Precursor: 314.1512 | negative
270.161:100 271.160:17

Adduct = [M-H]-
Neutral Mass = 315.1583
Formula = C17H21N3O3
Smiles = CN(Cc1nc(C(=O)O)co1)C1CCCN(c2ccccc2)C1
Instrument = Bruker timsTOF Pro 2
Collision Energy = 40 eV
Ccs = 205.1
